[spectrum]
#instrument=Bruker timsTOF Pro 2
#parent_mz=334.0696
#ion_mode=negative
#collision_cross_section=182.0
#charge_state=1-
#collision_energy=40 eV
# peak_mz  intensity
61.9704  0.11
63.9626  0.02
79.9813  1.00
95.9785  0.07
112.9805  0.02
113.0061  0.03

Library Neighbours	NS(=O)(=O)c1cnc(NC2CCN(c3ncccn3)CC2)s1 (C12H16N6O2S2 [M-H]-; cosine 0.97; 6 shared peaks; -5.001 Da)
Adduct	[M-H]-
Candidate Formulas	C9H14ClF4N5O2 (-1.0 ppm), C15H17N3O2S2 (+2.0 ppm), C12H13ClF3N5O (+2.4 ppm); 86 CHNOPSFCl formulas within 10 ppm
Formula	C15H17N3O2S2
Precursor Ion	C15H16N3O2S2-
Fragments	95.9785 C3N2S-; 79.9813 H2NO2S-; 61.9704 NOS-
Smiles	S(N)(=O)(=O)c1cnc(NCC2CC23CCc2ccccc23)s1
Name	2-[({2',3'-dihydrospiro[cyclopropane-1,1'-inden]-3-yl}methyl)amino]-1,3-thiazole-5-sulfonamide
